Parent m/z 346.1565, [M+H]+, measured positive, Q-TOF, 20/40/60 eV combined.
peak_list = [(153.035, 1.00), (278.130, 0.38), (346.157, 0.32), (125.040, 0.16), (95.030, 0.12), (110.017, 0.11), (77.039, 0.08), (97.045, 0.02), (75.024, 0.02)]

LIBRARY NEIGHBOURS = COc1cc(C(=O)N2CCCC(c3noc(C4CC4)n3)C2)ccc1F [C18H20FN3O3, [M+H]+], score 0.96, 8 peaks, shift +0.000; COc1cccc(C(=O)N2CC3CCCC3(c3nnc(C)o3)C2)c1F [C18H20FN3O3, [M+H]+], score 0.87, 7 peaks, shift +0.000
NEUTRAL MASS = 345.1489
FORMULA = C18H20FN3O3
FRAGMENTS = 278.130 C14H17FN3O2+; 153.035 C8H6FO2+; 125.040 C7H6FO+
GROUPS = amide; methoxy; benzene ring; piperidine; aryl fluoride
SMILES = COc1cccc(C(=O)N2CCCC(c3noc(C4CC4)n3)C2)c1F
